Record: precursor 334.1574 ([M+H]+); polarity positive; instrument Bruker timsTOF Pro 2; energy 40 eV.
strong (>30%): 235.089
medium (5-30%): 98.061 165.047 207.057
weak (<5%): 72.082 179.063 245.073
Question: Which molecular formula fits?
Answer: C17H20FN3O3
Question: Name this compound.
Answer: 1-(5-fluoro-1,3-benzoxazol-2-yl)-3-(pyrrolidine-1-carbonyl)piperidin-3-ol
Question: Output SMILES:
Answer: O=C(N1CCCC1)C1(O)CCCN(c2nc3cc(F)ccc3o2)C1
